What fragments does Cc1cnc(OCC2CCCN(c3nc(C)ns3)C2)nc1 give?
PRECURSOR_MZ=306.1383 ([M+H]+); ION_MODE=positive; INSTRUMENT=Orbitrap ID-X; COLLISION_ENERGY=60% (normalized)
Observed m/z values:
masses = { 69.0444, 69.0695, 74.0055, 79.0538, 81.0695, 96.0803, 101.0164, 111.0548, 122.0835, 123.0913, 128.0274, 128.0524, 142.0430, 155.0633, 168.0587, 196.0900 };
heights = { 3.0, 8.3, 3.1, 3.9, 7.3, 4.9, 13.6, 3.8, 3.6, 3.8, 10.6, 24.7, 100.0, 7.6, 2.6, 31.5 };
label = ["C3H5N2+", "C5H9+", "", "C6H7+", "C6H9+", "C6H10N+", "C3H5N2S+", "C5H7N2O+", "C7H10N2+", "C7H11N2+", "C4H6N3S+", "", "C5H8N3S+", "C7H11N2S+", "C7H10N3S+", "C9H14N3S+"]
